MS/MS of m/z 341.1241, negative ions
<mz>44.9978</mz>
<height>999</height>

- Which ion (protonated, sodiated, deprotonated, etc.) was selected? [M+HCOO]-
- What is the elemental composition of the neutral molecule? C15H20O6
- What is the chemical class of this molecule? Sesquiterpenoids
- Structure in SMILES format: C1OC12C1OC3C=C(C)C(=O)C(O)C3(CO)C2(C)CC1O
- Which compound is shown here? Deoxynivalenol
- Which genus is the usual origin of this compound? Gibberella
- Instrument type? Orbitrap ID-X
- Energy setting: NCE 60%
